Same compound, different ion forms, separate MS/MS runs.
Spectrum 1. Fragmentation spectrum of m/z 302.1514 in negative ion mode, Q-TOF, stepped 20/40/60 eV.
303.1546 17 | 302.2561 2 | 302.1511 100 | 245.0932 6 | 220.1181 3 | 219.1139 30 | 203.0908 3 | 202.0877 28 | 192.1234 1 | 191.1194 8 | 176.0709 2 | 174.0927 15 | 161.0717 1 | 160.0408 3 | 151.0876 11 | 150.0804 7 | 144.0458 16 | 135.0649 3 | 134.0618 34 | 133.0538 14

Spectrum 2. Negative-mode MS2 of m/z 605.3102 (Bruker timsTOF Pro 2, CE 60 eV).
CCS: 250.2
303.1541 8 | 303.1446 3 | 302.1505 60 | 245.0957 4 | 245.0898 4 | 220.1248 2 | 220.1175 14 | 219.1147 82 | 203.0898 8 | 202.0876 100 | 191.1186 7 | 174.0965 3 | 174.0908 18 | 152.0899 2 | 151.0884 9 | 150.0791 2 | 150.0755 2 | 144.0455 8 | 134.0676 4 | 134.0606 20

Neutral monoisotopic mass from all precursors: 303.1587 from 302.1514 as [M-H]-, 303.1587 from 605.3102 as [2M-H]-.
{"formula": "C16H21N3O3", "fragments": "from the [M-H]- precursor, 219.1139 C12H15N2O2-, 202.0877 C12H12NO2-, 174.0927 C11H12NO-, 144.0458 C9H6NO-, 134.0618 C8H8NO-", "smiles": "C=CCNC(=O)NC(C)c1ccc2c(c1)OC(CC)C(=O)N2", "name": "1-[1-(2-ethyl-3-oxo-3,4-dihydro-2H-1,4-benzoxazin-7-yl)ethyl]-3-(prop-2-en-1-yl)urea"}
